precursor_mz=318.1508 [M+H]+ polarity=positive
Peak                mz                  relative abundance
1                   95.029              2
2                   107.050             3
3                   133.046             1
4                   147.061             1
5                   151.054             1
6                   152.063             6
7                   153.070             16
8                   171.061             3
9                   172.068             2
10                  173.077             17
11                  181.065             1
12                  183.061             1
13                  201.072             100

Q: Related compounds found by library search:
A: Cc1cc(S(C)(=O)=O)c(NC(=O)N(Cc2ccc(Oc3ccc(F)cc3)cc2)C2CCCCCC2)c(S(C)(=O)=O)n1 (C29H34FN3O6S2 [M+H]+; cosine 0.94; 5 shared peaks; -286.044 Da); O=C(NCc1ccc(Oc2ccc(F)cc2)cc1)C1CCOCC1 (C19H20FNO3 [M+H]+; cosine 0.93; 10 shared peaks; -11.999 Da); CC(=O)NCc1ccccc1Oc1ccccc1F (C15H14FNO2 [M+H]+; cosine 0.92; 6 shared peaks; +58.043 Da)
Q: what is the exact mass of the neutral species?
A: 317.1427
Q: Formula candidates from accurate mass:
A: C18H20FNO3 (+2.5 ppm), C13H21ClFN5O (+5.2 ppm), C11H17F2N7O2 (+7.4 ppm), C15H24FNO3S (-8.1 ppm); 37 CHNOPSFCl formulas within 10 ppm
Q: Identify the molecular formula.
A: C18H20FNO3
Q: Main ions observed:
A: 201.072 C13H10FO+, 173.077 C12H10F+
Q: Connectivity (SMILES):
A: CC(O)CCC(=O)NCc1ccc(Oc2ccc(F)cc2)cc1
Q: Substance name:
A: N-{[4-(4-fluorophenoxy)phenyl]methyl}-4-hydroxypentanamide
Q: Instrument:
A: Bruker timsTOF Pro 2
Q: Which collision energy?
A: 40 eV
Q: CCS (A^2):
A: 185.7
